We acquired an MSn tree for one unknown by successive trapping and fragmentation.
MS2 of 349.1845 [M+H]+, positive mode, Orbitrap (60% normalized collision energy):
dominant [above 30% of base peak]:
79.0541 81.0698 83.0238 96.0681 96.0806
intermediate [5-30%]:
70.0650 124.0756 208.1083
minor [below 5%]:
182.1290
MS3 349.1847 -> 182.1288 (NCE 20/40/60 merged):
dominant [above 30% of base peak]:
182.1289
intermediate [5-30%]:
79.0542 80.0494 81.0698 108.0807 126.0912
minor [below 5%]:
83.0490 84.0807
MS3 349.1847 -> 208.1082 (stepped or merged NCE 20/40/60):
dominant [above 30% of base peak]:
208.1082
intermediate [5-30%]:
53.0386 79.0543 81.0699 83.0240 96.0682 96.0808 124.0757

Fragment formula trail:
C15H24F3N4O2+ -(C6H8F3NO)-> C9H16N3O+
C15H24F3N4O2+ -(C5H10F3N)-> C10H14N3O2+
{"formula": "C15H23F3N4O2", "smiles": "Cc1noc(CC2CCCN(C(=O)NC(C(C)C)C(F)(F)F)C2)n1", "name": "3-[(3-methyl-1,2,4-oxadiazol-5-yl)methyl]-N-[(2S)-1,1,1-trifluoro-3-methylbutan-2-yl]piperidine-1-carboxamide"}
